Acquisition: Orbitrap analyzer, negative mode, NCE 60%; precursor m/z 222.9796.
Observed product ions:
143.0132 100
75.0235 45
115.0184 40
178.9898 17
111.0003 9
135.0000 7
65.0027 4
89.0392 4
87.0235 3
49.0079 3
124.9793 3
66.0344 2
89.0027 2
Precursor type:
[M-H]-
Composition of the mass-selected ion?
C10H4ClO4-
State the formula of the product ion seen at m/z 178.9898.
C9H4ClO2-
Elemental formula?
C10H5ClO4
Inferred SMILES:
O=C(O)c1cc(=O)c2cc(Cl)ccc2o1
